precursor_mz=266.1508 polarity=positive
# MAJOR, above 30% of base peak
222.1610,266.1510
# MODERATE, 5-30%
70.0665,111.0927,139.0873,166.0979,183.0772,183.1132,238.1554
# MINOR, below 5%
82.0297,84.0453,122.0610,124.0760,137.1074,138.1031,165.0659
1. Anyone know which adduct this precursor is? [M+H]+
2. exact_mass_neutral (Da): 265.1426
3. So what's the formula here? C13H19N3O3
4. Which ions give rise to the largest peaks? 222.1610 C12H20N3O+; 183.0772 C8H11N2O3+; 166.0979 C8H12N3O+; 139.0873 C7H11N2O+; 70.0665 C4H8N+
5. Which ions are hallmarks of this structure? 70.0665 = pyrrolinium (proline/pyrrolidine immonium)
6. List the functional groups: lactam
7. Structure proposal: CC(C)(C)c1nn(C2CCN(C3CC3)C2=O)c(=O)o1
8. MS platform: Bruker timsTOF Pro 2
9. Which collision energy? 20 eV
